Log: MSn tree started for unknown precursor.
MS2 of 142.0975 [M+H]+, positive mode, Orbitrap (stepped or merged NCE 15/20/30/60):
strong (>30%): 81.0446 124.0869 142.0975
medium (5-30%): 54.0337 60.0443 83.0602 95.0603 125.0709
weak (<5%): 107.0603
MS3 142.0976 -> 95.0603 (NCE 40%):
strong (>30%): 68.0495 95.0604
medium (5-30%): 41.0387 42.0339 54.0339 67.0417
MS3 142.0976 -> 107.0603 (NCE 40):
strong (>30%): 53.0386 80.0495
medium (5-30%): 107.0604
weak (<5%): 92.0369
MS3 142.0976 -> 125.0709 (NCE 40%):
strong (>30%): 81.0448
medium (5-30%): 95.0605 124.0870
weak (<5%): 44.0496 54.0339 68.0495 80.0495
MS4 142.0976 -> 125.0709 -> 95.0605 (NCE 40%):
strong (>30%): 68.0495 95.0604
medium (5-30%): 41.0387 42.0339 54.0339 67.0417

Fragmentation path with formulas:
C6H12N3O+ -(CH5NO)-> C5H7N2+
C6H12N3O+ -(H5NO)-> C6H7N2+
C6H12N3O+ -(H3N)-> C6H9N2O+ -(CH2O)-> C5H7N2+
FORMULA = C6H11N3O
SMILES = NC(CO)Cc1cnc[nH]1
NAME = L-histidinol
MAIN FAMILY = Enterobacteriaceae
